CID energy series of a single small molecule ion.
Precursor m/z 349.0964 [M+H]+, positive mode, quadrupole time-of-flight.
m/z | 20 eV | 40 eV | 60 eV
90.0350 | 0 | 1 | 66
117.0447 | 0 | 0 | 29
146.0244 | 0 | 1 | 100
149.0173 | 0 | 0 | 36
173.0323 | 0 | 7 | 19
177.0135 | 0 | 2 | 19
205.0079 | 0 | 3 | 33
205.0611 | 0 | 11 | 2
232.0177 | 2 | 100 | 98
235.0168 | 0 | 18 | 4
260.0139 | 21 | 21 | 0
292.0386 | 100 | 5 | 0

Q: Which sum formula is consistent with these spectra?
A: C15H16N4O4S
Q: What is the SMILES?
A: C=CCNC(=O)CSc1nc2nc(C)cc(C(=O)OC)c2c(=O)[nH]1
